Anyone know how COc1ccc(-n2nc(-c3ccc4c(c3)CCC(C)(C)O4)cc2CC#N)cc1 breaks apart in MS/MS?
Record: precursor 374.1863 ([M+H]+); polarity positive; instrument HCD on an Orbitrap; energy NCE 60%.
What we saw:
m 5-30% at m/z 290.130 [C18H16N3O+], 250.110 [C16H14N2O+], 161.071, 249.103 [C16H13N2O+], 119.049 [C8H7O+], 235.087 [C15H11N2O+], 275.106, 145.065 [C10H9O+], 95.049 [C6H7O+], 173.071 [C10H9N2O+], 278.106 [C17H14N2O2+], 263.082 [C16H11N2O2+], 187.112.
s above 30% of base peak at m/z 103.054 [C8H7+], 318.125 [C19H16N3O2+], 188.082, 260.038, 131.049 [C9H7O+], 69.070 [C5H9+].
